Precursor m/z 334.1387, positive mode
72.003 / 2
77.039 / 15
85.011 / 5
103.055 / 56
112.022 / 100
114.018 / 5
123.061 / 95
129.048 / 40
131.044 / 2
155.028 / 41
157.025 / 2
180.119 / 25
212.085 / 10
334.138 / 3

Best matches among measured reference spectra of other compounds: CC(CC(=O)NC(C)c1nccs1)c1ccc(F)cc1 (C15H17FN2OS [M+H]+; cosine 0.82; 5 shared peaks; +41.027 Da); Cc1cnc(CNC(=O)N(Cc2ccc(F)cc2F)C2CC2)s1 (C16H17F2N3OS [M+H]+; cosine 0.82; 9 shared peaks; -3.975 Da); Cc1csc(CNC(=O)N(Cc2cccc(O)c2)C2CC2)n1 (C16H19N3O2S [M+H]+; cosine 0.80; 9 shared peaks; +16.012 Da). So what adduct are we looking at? [M+H]+. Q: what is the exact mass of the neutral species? 333.1311. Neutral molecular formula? C17H20FN3OS. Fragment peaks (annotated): 155.028 C6H7N2OS+, 129.048 C5H9N2S+, 123.061 C8H8F+, 112.022 C5H6NS+, 103.055 C8H7+. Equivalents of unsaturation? 9. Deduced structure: Cc1cnc(CNC(=O)N(C2CC2)C(C)c2ccccc2F)s1. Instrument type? Bruker timsTOF Pro 2. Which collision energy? 20/40/60 eV combined. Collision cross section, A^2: 175.8.
